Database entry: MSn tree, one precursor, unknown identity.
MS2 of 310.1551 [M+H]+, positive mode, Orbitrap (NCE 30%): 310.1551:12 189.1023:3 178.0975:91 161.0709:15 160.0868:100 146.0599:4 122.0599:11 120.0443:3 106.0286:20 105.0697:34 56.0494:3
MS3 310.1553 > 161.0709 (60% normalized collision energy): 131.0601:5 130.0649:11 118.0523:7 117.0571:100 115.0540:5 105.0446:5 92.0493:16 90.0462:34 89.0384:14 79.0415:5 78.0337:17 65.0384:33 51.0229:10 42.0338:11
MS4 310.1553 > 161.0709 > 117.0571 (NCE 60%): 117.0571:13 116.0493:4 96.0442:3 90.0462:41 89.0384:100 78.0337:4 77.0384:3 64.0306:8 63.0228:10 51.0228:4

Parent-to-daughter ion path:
C18H20N3O2+ -(C9H11NO)-> C9H9N2O+ -(CH2NO)-> C8H7N+
Question: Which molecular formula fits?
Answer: C18H19N3O2
Question: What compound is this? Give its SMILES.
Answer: CC1=NN(C(=O)Cc2ccc(C)cc2)C(O)(c2cccnc2)C1
